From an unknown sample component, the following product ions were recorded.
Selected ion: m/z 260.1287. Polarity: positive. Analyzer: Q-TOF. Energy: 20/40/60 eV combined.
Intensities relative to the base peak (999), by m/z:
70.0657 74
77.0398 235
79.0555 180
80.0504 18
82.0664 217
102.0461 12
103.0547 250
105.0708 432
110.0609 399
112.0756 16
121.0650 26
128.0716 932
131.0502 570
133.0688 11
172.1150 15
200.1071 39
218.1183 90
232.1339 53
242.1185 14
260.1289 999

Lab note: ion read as [M+H-CH3OH]+, so M = 260.1287 + 31.0189 = 291.1476 Da.
10 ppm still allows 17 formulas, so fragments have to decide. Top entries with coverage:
C13H22FNO5 -1.9 ppm, 76%
C16H21NO4 +2.0 ppm, 99%
C10H22N5O3P +5.5 ppm, 84%
C9H18FN7O3 +7.3 ppm, 99%
C13H25NO4S -9.6 ppm, 71%
Candidate C16H21NO4 preferred (+2.0 ppm, RDBE 7); candidates such as C9H18FN7O3 achieve the same coverage only with more heteroatom kinds.
Taking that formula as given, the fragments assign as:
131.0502 C9H7O+, loss of C6H11NO2
128.0716 C6H10NO2+, loss of C9H8O
110.0609 C6H8NO+, loss of C9H10O2
105.0708 C8H9+, loss of C7H9NO3
103.0547 C8H7+, loss of C7H11NO3
Candidate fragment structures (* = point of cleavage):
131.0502 *Cc1cccc(CC(*)=O)c1
128.0716 *N1CCCC1CC(=O)O
105.0708 *Cc1cccc(C*)c1
103.0547 *Cc1cccc(C*)c1
Annotation: C1CCC(CC(=O)O)N1C(=O)Cc1cccc(COC)c1, C16H21NO4
